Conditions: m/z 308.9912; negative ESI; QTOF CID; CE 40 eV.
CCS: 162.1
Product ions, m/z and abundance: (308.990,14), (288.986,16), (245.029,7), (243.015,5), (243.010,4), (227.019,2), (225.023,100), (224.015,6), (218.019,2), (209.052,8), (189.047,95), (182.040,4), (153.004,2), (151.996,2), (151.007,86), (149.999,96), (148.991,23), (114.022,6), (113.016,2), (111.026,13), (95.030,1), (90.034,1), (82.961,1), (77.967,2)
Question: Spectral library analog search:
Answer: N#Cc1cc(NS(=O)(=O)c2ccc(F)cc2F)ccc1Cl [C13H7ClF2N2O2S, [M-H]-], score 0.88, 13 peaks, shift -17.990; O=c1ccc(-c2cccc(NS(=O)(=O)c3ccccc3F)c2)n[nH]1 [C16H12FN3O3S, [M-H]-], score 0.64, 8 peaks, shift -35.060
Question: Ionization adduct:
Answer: [M-H]-
Question: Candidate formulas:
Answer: C10H9ClF2N2O3S (-1.8 ppm), C13H8ClFN2O2S (+1.8 ppm), C9H7FO11 (+4.0 ppm), C7H13Cl2FN2O4S (+8.9 ppm), C9H4FN6O4P (-10.0 ppm); 88 CHNOPSFCl formulas within 10 ppm
Question: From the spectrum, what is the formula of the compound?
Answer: C13H8ClFN2O2S
Question: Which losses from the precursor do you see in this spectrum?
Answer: FH (hydrogen fluoride) to 288.986
Question: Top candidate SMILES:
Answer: c1(C#N)cc(NS(=O)(=O)c2ccccc2F)ccc1Cl
